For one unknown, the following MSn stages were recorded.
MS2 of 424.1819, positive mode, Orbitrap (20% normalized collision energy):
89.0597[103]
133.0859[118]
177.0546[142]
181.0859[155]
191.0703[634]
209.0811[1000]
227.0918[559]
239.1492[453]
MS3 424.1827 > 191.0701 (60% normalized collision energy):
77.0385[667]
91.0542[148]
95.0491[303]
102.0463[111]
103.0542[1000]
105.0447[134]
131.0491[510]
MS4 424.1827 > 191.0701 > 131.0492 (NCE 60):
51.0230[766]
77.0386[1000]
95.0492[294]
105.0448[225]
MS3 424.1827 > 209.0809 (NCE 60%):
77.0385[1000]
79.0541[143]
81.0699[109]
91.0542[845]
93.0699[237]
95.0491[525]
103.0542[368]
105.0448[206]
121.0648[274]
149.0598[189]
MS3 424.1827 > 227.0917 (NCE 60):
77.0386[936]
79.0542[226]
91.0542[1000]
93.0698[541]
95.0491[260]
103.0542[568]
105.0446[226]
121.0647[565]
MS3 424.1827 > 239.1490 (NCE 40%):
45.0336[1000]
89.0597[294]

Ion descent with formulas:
C17H30NO11+ -(C6H19NO8)-> C11H11O3+ -(C2H4O2)-> C9H7O+
C17H30NO11+ -(C6H17NO7)-> C11H13O4+
C17H30NO11+ -(C6H15NO6)-> C11H15O5+
Ion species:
[M+NH4]+
Composition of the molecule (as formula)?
C17H26O11
Structure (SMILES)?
COC(=O)C1=COC(OC2OC(CO)C(O)C(O)C2O)C2C1C(O)CC2(C)O
What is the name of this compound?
Shanzhiside methyl ester
